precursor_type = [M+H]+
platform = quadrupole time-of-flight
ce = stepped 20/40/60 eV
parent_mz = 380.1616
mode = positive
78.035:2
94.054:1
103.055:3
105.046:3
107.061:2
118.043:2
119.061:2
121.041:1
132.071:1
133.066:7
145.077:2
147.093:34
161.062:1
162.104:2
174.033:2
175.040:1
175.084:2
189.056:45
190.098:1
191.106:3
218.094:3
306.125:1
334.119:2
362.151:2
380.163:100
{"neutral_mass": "379.1532", "precursor_ion": "C21H22N3O4+", "fragments": "189.056 C11H9O3+; 147.093 C9H11N2+; 133.066 C9H9O+; 103.055 C8H7+", "formula": "C21H21N3O4", "rdbe": "13", "groups": "amide; lactam; methoxy; benzene ring; pyridine; furan", "smiles": "COc1cccc2c(C)c(C(=O)NC3CCCN(c4cccnc4)C3=O)oc12"}
